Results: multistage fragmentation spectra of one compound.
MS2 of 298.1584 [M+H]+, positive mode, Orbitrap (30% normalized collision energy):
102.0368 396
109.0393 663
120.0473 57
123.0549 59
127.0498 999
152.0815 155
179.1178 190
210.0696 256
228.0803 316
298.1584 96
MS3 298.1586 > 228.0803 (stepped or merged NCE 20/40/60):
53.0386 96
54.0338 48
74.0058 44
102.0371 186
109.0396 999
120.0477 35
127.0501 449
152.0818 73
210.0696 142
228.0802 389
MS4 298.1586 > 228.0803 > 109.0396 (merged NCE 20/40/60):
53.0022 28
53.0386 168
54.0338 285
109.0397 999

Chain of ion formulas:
C14H24N3O2S+ -(C5H10)-> C9H14N3O2S+ -(C4H9NOS)-> C5H5N2O+
1. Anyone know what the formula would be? C14H23N3O2S
2. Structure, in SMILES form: CCC(CC)n1nc(C)cc1C(=O)N1CC[S+]([O-])CC1
